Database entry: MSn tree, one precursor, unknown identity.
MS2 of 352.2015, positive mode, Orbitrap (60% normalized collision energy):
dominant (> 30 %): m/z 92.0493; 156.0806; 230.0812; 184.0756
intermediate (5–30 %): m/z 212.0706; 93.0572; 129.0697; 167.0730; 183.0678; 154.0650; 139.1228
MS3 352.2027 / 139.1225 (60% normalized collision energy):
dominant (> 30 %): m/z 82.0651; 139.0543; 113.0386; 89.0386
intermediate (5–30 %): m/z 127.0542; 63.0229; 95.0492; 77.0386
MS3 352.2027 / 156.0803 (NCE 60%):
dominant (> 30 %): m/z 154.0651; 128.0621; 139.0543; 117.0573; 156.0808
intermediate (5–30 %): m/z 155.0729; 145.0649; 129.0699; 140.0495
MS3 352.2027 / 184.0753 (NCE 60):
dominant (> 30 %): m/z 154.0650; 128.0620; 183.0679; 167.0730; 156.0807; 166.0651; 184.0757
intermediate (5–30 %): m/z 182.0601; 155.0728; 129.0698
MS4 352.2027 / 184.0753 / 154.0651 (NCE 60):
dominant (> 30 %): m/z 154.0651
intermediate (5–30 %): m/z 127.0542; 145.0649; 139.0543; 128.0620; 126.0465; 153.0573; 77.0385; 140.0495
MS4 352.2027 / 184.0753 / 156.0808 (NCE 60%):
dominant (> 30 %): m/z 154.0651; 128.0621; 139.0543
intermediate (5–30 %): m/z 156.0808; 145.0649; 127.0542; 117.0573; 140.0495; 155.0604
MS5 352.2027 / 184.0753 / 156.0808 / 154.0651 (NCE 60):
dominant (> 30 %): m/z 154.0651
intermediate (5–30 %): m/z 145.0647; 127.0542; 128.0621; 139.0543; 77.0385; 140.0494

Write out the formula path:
C21H26N3O2+, minus C13H11NO2 gives C8H15N2+
C21H26N3O2+, minus C10H16N2O2 gives C11H10N+
C21H26N3O2+, minus C9H16N2O gives C12H10NO+, minus CH2O gives C11H8N+
C21H26N3O2+, minus C9H16N2O gives C12H10NO+, minus CO gives C11H10N+, minus H2 gives C11H8N+
Ionization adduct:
[M+H]+
State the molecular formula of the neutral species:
C21H25N3O2
Compound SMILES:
O=C(c1cccc(OCc2cccnc2)c1)N1CCC2CNCC2CC1
